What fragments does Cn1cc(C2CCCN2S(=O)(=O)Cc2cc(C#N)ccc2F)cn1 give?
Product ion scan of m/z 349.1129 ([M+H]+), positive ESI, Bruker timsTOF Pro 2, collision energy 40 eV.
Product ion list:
Mid (5–30 %): 95.061 / 136.088 / 203.099
High (> 30 %): 108.056 / 122.072 / 123.080 / 134.041 [C8H5FN+] / 150.104
Ion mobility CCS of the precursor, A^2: 170.1
